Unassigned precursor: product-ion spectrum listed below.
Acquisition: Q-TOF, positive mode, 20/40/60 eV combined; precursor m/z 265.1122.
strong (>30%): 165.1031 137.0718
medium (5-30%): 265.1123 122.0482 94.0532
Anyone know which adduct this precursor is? [M+H]+
The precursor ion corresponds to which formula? C12H17N4OS+
Fragment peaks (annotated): 165.1031 C9H13N2O+, 137.0718 C7H9N2O+, 122.0482 C6H6N2O+
Proposed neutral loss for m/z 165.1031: C3H4N2S
Composition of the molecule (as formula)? C12H16N4OS
What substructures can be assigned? amide; pyrazole; thiazole
Structure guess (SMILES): CCn1nc(C(C)C)cc1C(=O)Nc1nccs1
Any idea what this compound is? 1-ethyl-3-(propan-2-yl)-N-(1,3-thiazol-2-yl)-1H-pyrazole-5-carboxamide
